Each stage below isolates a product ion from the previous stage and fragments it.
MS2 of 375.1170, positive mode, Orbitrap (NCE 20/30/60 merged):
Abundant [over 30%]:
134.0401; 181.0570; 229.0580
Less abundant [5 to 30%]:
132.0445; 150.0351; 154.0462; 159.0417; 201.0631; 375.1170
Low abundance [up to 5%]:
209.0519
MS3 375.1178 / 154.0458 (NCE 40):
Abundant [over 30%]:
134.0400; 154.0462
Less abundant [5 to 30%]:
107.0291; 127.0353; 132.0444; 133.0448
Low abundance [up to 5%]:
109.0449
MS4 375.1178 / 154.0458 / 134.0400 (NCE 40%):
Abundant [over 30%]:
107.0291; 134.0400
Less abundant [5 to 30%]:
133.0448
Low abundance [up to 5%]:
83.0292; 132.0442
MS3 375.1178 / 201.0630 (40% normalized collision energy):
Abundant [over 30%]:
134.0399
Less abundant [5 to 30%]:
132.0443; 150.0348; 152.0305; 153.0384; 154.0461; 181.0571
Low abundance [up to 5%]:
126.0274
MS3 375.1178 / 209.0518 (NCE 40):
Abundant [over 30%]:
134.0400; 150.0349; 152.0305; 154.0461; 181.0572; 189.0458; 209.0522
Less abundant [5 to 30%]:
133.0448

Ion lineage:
C17H14F3N6O+, minus C9H8FN5O gives C8H6F2N+, minus FH gives C8H5FN+
C17H14F3N6O+, minus C8H6N4O gives C9H8F3N2+
C17H14F3N6O+, minus C7H7FN4 gives C10H7F2N2O+
adduct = [M+H]+
formula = C17H13F3N6O
smiles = O=C(Cn1nnc(-c2ccccc2)n1)NN=Cc1ccccc1C(F)(F)F
